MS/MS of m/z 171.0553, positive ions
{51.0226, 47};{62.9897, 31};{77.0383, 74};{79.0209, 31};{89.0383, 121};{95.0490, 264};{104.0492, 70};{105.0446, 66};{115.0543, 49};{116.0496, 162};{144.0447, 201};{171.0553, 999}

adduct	[M+H-H2O]+
neutral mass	188.0586
formula	C10H8N2O2
precursor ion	C10H7N2O+
fragments	77.0383 C6H5+
diagnostic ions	77.0383 = phenyl
smiles	O=C(O)c1cn[nH]c1-c1ccccc1
instrument	Orbitrap ID-X
collision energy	merged NCE 20/45/60
